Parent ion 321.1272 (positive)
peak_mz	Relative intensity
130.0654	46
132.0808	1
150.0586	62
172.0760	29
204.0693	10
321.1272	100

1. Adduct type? [M+H]+
2. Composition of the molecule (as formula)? C16H20N2O3S
3. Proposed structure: S(C)(=O)(=O)C1CCN(C(=O)CCn2ccc3ccccc32)C1
4. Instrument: Bruker timsTOF Pro 2
5. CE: 20 eV
6. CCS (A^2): 165.9
